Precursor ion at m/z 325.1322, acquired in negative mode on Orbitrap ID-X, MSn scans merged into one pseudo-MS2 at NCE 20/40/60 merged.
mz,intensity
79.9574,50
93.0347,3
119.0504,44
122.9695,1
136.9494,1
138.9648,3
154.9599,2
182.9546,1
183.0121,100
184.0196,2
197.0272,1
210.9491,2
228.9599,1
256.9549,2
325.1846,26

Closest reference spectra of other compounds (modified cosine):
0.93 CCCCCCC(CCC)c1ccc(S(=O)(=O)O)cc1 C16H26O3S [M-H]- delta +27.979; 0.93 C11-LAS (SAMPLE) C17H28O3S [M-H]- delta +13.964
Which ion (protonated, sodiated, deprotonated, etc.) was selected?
[M+Cl]-
Candidate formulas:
C14H24F2N2S (-0.1 ppm), C16H22N2O3 (-0.8 ppm), C11H23ClN6O (+2.1 ppm), C10H23N6O2P (+2.7 ppm), C13H23FN2O4 (-4.8 ppm); 8 CHNOPSFCl formulas within 5 ppm
Which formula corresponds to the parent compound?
C16H22N2O3
Enter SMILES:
COc1cc(C)c(NC(=O)C2CCCC(=O)N2)c(C)c1C
